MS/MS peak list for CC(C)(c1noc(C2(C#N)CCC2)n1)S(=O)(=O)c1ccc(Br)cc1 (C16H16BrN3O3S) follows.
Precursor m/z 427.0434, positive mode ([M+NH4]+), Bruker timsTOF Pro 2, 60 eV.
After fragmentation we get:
**+++ (above 30% of base peak)** 80.0491 [C5H6N+],162.0667 [C8H8N3O+],202.9166 [C6H4BrOS+]
**++ (5-30%)** 77.0383 [C6H5+],80.0127,96.0031 [C5H4S+]
Collision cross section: 193.1
